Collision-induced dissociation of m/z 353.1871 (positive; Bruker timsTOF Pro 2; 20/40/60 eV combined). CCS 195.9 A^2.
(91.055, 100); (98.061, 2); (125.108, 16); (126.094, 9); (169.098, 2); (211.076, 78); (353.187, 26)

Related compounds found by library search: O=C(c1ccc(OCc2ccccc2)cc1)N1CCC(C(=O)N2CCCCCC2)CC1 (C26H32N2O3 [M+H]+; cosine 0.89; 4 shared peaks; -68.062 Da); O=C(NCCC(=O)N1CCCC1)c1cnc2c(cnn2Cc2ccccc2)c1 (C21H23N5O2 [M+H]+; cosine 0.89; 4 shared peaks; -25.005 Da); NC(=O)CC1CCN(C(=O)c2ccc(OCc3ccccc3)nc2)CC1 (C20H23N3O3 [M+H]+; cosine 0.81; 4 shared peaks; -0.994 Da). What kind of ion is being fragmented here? [M+H]+. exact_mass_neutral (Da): 352.1787. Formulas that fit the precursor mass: C14H30ClN4O2P (+0.9 ppm), C21H24N2O3 (+3.2 ppm), C16H25ClN6O (+5.6 ppm), C15H29ClN2O5 (+9.4 ppm); 47 CHNOPSFCl formulas within 10 ppm. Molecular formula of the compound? C21H24N2O3. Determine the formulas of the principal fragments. 211.076 C14H11O2+, 126.094 C7H12NO+, 125.108 C7H13N2+, 91.055 C7H7+. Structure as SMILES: O=C(NCCCN1CCCC1=O)c1ccc(OCc2ccccc2)cc1.
